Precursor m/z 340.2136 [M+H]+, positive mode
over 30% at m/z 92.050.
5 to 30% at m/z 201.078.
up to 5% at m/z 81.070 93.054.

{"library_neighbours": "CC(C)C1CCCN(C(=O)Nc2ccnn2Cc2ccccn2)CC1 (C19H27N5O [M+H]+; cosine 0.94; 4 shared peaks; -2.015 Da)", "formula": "C19H25N5O", "fragments": "201.078 C10H9N4O+, 92.050 C6H6N+, 81.070 C6H9+", "smiles": "C(=O)(Nc1cnn(Cc2ccccn2)c1)N1CCC(C)C2(CCC2)C1", "instrument": "Bruker timsTOF Pro 2", "collision_energy": "60 eV", "ccs": "186.9"}
